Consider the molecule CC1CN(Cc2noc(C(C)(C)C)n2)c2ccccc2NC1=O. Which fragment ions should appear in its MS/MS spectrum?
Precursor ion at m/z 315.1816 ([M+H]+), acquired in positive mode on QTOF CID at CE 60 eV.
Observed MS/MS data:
92.0498 <552> 106.0657 <99> 116.0501 <41> 118.0529 <230> 119.0608 <162> 131.0608 <31> 132.0688 <163> 133.0765 <999>
